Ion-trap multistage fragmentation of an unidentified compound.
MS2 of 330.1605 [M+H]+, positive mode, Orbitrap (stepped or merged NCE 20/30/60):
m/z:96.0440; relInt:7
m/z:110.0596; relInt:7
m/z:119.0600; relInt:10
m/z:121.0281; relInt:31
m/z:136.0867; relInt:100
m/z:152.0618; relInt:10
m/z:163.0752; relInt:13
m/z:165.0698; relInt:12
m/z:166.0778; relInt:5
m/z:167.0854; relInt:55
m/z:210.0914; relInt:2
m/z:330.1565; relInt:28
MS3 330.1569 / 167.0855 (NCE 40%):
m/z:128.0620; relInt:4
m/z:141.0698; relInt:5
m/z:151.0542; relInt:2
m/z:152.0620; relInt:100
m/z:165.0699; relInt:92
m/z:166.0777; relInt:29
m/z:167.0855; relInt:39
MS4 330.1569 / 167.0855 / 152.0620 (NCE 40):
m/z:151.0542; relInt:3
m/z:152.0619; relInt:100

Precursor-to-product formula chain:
C21H20N3O+, minus C8H9N3O gives C13H11+, minus CH3 gives C12H8+
Assigned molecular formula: C21H19N3O
Connectivity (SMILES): CC(=NNC(=O)C(c1ccccc1)c1ccccc1)c1ccccn1
